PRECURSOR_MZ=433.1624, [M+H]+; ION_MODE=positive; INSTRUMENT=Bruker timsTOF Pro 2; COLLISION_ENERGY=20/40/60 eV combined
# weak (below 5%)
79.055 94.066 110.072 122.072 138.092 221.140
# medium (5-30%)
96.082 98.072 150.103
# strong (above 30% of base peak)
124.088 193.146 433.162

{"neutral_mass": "432.1544", "precursor_ion": "C20H23F2N6OS+", "fragments": "98.072 C4H8N3+, 96.082 C6H10N+", "formula": "C20H22F2N6OS", "rdbe": "12", "groups": "amide, tertiary amine, aniline nitrogen, benzene ring, piperazine, imidazole, thiazole", "smiles": "CC(C(=O)Nc1nc(-c2ccc(F)c(F)c2)cs1)N1CCN(c2nccn2C)CC1"}
